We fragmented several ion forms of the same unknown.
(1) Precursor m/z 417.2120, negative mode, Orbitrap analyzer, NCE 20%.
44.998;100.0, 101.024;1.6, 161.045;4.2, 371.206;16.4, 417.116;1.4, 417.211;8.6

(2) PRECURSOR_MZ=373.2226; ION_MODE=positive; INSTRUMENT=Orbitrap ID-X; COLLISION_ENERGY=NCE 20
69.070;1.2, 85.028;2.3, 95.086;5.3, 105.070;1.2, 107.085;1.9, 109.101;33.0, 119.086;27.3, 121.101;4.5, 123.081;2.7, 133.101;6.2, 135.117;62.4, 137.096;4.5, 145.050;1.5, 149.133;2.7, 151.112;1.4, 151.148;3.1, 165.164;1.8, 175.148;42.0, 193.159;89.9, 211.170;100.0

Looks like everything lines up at 372.2138 from 417.2120 as [M+HCOO]-, 372.2153 from 373.2226 as [M+H]+ neutral.
Q: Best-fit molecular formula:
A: C19H32O7
Q: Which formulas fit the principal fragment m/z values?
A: from the [M+HCOO]- precursor, 371.206 C19H31O7-; 161.045 C6H9O5-; 44.998 CHO2-
Q: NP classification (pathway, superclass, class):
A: Terpenoids / Apocarotenoids
Q: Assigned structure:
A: CC1=CC(=O)CC(C)(C)C1CCC(C)OC1OC(CO)C(O)C(O)C1O
Q: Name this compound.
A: 3,5,5-Trimethyl-4-[3-(beta-D-glucopyranosyloxy)butyl]-2-cyclohexene-1-one
Q: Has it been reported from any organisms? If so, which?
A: Epimedium sagittatum, Epimedium grandiflorum
